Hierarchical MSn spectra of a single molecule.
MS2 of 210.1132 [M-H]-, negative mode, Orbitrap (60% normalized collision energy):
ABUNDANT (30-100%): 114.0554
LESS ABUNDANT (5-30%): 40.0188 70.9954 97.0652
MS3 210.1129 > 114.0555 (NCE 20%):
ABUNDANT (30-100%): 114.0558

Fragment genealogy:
C11H16NO3- -(C6H8O)-> C5H8NO2-
1. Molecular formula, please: C11H17NO3
2. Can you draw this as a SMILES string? O=C(O)C1CCCN1C(=O)C1CCCC1
